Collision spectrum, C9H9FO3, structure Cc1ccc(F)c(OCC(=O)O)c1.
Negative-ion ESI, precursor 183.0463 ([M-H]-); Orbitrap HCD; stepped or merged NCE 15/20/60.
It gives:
(125.0406,100) [C7H6FO-] | (135.0449,7) [C8H7O2-] | (183.0457,6) [C9H8FO3-] | (105.0341,5) [C7H5O-] | (163.0396,4) [C9H7O3-] | (139.0563,4) [C8H8FO-]
